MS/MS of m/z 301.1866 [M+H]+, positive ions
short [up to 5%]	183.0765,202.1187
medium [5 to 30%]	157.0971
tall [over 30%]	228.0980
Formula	C13H24N4O4
Fragments	228.0980 C9H14N3O4+, 157.0971 C7H13N2O2+
Smiles	CCCCNC(=O)NC(=O)CN1CCCC(O)(C(N)=O)C1
Name	1-{2-[(butylcarbamoyl)amino]-2-oxoethyl}-3-hydroxypiperidine-3-carboxamide
Instrument	Orbitrap ID-X
Collision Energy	NCE 20%
